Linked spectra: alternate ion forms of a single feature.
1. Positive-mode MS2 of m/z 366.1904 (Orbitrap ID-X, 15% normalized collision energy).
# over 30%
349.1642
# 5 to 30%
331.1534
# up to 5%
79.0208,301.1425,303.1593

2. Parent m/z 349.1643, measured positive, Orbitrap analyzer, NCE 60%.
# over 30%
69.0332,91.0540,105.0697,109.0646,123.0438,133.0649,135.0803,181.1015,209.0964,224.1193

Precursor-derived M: 348.1566 from 366.1904 as [M+NH4]+, 348.1570 from 349.1643 as [M+H]+.
Give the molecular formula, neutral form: C19H24O6. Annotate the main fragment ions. from the [M+NH4]+ precursor, 349.1642 C19H25O6+, 331.1534 C19H23O5+, 303.1593 C18H23O4+. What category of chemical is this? Steroids and steroid derivatives / Steroid lactones. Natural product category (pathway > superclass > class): Terpenoids; Triterpenoids; Quassinoids. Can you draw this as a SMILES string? CC1=CC(=O)C(O)C2(C)C1CC(=O)C1(C)C3C(=O)OC(C3C)C(O)C12. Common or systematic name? Eurycomalactone. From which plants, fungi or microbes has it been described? Eurycoma longifolia.
